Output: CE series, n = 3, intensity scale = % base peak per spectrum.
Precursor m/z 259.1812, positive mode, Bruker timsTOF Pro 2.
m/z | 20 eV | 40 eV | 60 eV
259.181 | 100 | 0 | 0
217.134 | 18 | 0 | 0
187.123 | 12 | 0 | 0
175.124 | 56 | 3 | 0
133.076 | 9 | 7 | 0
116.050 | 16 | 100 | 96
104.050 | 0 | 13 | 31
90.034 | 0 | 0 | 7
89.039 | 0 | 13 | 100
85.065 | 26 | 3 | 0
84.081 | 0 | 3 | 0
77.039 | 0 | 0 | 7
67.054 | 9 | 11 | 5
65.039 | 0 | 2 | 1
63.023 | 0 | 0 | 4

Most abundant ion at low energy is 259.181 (C16H23N2O+); at high energy it is 89.039 (C7H5+).
{"adduct": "[M+H]+", "fragments": "217.134 C13H17N2O+, 187.123 C12H15N2+, 175.124 C11H15N2+, 116.050 C8H6N+, 104.050 C7H6N+, 89.039 C7H5+, 85.065 C5H9O+, 67.054 C5H7+", "formula": "C16H22N2O", "smiles": "CC(C)N(Cc1ccc(C#N)cc1)C1CCOCC1"}
